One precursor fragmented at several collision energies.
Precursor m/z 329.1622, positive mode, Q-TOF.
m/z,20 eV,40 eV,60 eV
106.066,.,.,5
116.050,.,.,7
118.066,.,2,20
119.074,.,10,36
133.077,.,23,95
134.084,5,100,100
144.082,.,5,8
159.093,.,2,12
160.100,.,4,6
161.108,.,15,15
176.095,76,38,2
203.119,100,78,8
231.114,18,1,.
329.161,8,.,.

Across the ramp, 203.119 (C12H15N2O+) is the base peak at the low end and 134.084 (C8H10N2+) at the high end.
- What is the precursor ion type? [M+H]+
- Base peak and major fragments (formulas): 231.114 C13H15N2O2+; 203.119 C12H15N2O+; 176.095 C10H12N2O+; 161.108 C10H13N2+; 159.093 C10H11N2+; 134.084 C8H10N2+; 133.077 C8H9N2+; 119.074 C8H9N+
- Empirical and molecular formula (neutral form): C17H20N4O3
- Library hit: 2-[(1-acetyl-2,3-dihydro-1H-indol-5-yl)amino]-N-(5-methyl-1,2-oxazol-3-yl)propanamide
- Give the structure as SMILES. O=C(Nc1cc(C)on1)C(C)Nc1ccc2c(c1)CCN2C(C)=O
